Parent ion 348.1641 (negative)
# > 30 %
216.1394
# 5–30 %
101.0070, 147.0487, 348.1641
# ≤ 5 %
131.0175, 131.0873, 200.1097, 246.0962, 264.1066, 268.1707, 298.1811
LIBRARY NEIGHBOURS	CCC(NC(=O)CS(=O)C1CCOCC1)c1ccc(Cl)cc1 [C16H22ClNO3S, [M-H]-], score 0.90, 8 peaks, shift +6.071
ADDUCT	[M-H]-
NEUTRAL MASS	349.1712
FORMULA	C19H27NO3S
FRAGMENTS	264.1066 C14H18NO2S-, 216.1394 C14H18NO-, 147.0487 C6H11O2S-, 101.0070 C4H5OS-
SMILES	CC(NC(=O)CS(=O)C1CCOCC1)c1ccc2c(c1)CCCC2
INSTRUMENT	Bruker timsTOF Pro 2
COLLISION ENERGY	stepped 20/40/60 eV
CCS	187.2
